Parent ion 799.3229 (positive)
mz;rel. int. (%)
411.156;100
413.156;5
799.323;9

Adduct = [2M+Na]+
Neutral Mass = 388.1666
Formula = C20H25ClN4O2
Instrument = Bruker timsTOF Pro 2
Collision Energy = 20 eV
Ccs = 286.6
